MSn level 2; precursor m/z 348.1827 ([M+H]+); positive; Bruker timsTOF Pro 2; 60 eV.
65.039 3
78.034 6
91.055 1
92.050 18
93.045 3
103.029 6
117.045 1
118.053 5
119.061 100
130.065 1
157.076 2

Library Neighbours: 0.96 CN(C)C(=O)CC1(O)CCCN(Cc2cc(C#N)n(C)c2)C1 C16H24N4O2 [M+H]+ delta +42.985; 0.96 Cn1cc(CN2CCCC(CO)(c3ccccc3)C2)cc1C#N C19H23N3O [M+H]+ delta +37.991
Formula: C20H21N5O
Fragments: 119.061 C7H7N2+, 118.053 C7H6N2+, 103.029 C6H3N2+, 92.050 C6H6N+, 78.034 C5H4N+
Smiles: Cn1cc(CNC2CCOC2c2nccn2-c2ccccc2)cc1C#N
Name: 1-methyl-4-({[(2S,3S)-2-(1-phenyl-1H-imidazol-2-yl)oxolan-3-yl]amino}methyl)-1H-pyrrole-2-carbonitrile
